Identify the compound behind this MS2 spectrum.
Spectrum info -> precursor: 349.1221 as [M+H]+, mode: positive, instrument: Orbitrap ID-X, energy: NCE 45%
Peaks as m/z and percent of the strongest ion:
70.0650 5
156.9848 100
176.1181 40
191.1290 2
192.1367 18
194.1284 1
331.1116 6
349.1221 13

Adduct [M+H]+ -> M = 349.1221 - 1.0073 = 348.1148 Da
47 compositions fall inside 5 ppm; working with C17H18ClFN4O (-1.4 ppm; RDBE 10).
Main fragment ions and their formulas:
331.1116 C17H17ClFN4+, loss of water (H2O)
192.1367 C10H16N4+, loss of C7H3ClFO
176.1181 C10H14N3+, loss of C7H5ClFNO
156.9848 C7H3ClFO+, loss of C10H16N4
70.0650 C4H8N+, loss of C13H11ClFN3O; pyrrolinium (proline/pyrrolidine immonium)
Best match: Cc1cc(CNC(=O)c2ccc(F)cc2Cl)nc(N2CCCC2)n1 [C17H18ClFN4O]
